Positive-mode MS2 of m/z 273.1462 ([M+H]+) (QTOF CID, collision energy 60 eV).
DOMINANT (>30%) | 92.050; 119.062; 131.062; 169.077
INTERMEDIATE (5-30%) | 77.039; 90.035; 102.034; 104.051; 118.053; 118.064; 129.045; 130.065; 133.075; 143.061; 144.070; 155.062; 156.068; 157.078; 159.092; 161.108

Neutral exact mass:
272.1386
Assign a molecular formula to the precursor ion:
C13H17N6O+
What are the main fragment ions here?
169.077 C11H9N2+, 161.108 C10H13N2+, 159.092 C10H11N2+, 144.070 C9H8N2+, 133.075 C8H9N2+, 131.062 C8H7N2+, 119.062 C7H7N2+, 92.050 C6H6N+
Which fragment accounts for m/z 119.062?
C7H7N2+
What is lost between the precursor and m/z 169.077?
C2H8N4O
Which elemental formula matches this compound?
C13H16N6O
How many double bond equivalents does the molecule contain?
9
Q: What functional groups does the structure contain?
amide; aniline nitrogen; benzene ring; pyrrolidine
Structure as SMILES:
O=C(Cn1cnnn1)Nc1ccccc1N1CCCC1
